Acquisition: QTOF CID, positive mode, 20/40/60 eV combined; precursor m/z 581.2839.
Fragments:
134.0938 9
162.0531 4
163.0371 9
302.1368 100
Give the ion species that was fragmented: [2M+Na]+. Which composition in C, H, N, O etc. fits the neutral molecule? C15H21NO4. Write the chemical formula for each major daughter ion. 302.1368 C15H21NNaO4+; 163.0371 C7H8NaO3+; 162.0531 C7H9NNaO2+; 134.0938 C7H13NNa+. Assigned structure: O=C(CCc1ccco1)NC1(C(=O)O)CCCCCC1.
